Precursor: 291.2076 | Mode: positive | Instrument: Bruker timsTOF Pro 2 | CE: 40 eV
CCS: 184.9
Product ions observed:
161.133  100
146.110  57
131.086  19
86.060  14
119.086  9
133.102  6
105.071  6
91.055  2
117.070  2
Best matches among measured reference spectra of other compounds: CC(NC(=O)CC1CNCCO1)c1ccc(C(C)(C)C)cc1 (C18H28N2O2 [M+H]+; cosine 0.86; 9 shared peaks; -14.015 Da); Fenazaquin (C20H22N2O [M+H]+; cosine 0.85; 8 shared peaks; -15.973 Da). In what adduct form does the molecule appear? [M+H]+. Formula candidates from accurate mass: C17H26N2O2 (+3.1 ppm), C16H31ClO2 (-3.2 ppm), C12H27ClN6 (+6.0 ppm), C14H30N2O2S (-8.5 ppm); 9 CHNOPSFCl formulas within 10 ppm. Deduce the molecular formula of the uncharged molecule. C17H26N2O2. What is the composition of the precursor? C17H27N2O2+. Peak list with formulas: 161.133 C12H17+, 146.110 C11H14+, 131.086 C10H11+, 119.086 C9H11+, 86.060 C4H8NO+. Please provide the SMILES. c1cc(C(C)NC(=O)C2COCCN2)ccc1C(C)(C)C. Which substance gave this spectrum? N-[1-(4-tert-butylphenyl)ethyl]morpholine-3-carboxamide.
